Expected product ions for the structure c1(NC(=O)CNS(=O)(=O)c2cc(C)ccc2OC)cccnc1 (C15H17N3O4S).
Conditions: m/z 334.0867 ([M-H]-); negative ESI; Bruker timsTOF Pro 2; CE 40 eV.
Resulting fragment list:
MAJOR at m/z 93.0460 [C5H5N2-] / 200.0387 [C8H10NO3S-].
MODERATE at m/z 121.0539 / 185.0283 [C8H9O3S-] / 107.0499 [C7H7O-] / 122.0364 / 171.0125 [C7H7O3S-] / 148.0509 [C7H6N3O-].
MINOR at m/z 334.0871 [C15H16N3O4S-] / 168.0125 [C7H6NO2S-] / 150.0672 [C7H8N3O-] / 155.0165 [C7H7O2S-] / 91.0555 [C7H7-].
